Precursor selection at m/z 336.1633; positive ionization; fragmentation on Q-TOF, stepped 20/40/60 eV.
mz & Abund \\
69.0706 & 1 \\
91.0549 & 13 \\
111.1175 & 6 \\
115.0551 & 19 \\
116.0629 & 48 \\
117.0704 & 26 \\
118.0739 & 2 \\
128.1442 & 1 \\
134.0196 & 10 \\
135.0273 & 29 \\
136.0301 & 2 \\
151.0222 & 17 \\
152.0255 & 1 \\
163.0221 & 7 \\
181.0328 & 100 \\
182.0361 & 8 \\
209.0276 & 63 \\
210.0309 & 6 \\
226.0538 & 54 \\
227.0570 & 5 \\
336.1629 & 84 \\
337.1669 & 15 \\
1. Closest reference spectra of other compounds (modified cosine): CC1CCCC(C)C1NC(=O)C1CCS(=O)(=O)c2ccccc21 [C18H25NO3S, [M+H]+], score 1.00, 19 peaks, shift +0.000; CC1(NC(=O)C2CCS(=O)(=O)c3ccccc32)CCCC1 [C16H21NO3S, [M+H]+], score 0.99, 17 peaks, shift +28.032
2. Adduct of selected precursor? [M+H]+
3. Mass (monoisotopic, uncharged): 335.1555
4. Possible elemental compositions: C8H21ClF3N9 (-0.1 ppm), C18H25NO3S (+1.5 ppm), C12H26N5O2PS (+4.6 ppm), C11H19F6N5 (+4.7 ppm), C13H25F4NO2S (+5.4 ppm); 38 CHNOPSFCl formulas within 10 ppm
5. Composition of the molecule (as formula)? C18H25NO3S
6. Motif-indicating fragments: 91.0549 = benzyl/tropylium
7. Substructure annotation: amide, sulfone, benzene ring
8. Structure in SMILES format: CC1CCC(NC(=O)C2CCS(=O)(=O)c3ccccc32)CC1C
